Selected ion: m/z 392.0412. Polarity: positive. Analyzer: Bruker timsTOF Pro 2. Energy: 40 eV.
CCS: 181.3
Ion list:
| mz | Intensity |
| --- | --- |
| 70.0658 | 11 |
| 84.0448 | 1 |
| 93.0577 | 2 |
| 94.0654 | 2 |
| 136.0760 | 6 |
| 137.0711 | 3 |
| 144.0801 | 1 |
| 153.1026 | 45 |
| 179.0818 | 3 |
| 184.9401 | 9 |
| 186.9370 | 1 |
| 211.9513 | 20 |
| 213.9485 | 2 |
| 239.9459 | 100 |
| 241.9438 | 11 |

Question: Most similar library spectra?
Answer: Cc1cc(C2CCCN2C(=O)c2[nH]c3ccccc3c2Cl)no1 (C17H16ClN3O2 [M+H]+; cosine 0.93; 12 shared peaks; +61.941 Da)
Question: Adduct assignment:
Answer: [M+H]+
Question: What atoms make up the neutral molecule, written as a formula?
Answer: C17H15BrFN3O2
Question: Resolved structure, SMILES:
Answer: c1c(C2CCCN2C(=O)c2cc3c(F)cc(Br)cc3[nH]2)noc1C
